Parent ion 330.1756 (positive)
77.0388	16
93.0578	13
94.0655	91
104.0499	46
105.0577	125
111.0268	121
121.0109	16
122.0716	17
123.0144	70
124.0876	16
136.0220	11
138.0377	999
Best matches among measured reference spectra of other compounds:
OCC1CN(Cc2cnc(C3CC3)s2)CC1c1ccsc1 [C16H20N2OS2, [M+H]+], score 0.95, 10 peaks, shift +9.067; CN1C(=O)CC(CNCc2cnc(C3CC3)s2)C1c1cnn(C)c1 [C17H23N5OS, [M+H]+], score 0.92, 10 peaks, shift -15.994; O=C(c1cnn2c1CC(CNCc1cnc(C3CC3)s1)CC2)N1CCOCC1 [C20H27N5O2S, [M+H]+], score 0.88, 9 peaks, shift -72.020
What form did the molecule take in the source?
[M+H]+
Formula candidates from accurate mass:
C12H27NO9 (-0.8 ppm), C17H23N5S (+2.8 ppm), C19H24ClN3 (+7.4 ppm); 33 CHNOPSFCl formulas within 10 ppm
Formula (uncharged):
C17H23N5S
What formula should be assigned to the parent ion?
C17H24N5S+
Output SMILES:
CN(Cc1ncccn1)C1CCN(Cc2cnc(C3CC3)s2)C1
Which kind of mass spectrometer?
Bruker timsTOF Pro 2
CE:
40 eV
CCS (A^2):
176.9
